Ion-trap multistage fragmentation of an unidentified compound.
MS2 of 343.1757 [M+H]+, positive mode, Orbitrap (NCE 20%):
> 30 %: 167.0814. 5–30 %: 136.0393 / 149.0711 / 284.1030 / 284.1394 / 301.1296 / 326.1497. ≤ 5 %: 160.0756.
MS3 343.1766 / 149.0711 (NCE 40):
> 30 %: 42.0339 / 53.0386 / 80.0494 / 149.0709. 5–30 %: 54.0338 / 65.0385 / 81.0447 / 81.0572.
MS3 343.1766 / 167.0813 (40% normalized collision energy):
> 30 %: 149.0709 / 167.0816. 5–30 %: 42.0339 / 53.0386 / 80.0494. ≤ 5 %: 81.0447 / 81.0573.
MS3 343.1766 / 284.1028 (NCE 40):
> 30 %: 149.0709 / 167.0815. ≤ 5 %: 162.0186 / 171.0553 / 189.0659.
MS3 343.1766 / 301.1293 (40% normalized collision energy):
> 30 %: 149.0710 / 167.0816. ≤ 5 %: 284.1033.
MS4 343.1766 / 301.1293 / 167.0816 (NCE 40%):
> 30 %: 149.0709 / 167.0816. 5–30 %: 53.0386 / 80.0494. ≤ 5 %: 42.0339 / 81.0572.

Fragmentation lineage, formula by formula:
C18H23N4O3+, minus C10H14N2O2 gives C8H9N2O+
C18H23N4O3+, minus C3H9N gives C15H14N3O3+
C18H23N4O3+, minus C3H6 gives C15H17N4O3+
1. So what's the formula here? C18H22N4O3
2. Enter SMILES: CC(C)Oc1ccc(NC(=O)c2cc(C3CC3)n(C)n2)cc1C(N)=O
